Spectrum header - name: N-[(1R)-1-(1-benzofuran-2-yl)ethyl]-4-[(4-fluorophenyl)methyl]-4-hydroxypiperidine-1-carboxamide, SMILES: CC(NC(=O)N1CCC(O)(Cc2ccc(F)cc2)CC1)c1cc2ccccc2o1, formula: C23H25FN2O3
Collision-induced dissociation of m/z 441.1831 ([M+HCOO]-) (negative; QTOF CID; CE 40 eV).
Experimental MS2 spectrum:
```text
97.0398; 4 = C4H5N2O-
109.0452; 12 = C7H6F-
119.0507; 3 = C8H7O-
143.0505; 4 = C10H7O-
160.0770; 28 = C10H10NO-
186.0550; 3 = C11H8NO2-
203.0824; 100 = C11H11N2O2-
215.0772; 3 = C13H10FNO-
215.0832; 23
226.1026; 2
267.1123; 5 = C16H15N2O2-
285.1178; 2
```
